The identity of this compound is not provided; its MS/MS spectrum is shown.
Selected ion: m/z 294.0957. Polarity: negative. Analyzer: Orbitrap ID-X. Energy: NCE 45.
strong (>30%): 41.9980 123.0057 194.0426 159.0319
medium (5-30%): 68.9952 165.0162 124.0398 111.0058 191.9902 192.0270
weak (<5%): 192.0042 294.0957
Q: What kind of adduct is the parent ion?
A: [M-H]-
Q: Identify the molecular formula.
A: C12H16F3NO4
Q: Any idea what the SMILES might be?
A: CC(C)(C)OC(=O)N1CCC(=O)C(C(=O)C(F)(F)F)C1
